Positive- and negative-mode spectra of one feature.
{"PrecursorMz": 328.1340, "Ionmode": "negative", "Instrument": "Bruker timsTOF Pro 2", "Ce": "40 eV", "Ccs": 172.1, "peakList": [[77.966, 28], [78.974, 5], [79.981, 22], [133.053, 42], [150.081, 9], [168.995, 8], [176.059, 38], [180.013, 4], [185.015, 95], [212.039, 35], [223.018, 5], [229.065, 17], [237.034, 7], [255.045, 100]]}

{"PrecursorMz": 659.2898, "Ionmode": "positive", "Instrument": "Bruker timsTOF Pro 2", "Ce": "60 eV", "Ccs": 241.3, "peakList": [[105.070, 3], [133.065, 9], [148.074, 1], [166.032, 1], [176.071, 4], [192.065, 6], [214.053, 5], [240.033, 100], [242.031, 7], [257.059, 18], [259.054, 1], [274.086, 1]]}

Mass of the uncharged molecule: 329.1413 from 328.1340 as [M-H]-, 329.1413 from 659.2898 as [2M+H]+.
1. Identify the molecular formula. C14H23N3O4S
2. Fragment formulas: from the [M-H]- precursor, 255.045 C10H11N2O4S-; 212.039 C9H10NO3S-; 185.015 C7H7NO3S-; 79.981 H2NO2S-; 77.966 NO2S-
3. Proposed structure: COc1ccc(CCNC(=O)NC(C)(C)C)cc1S(N)(=O)=O
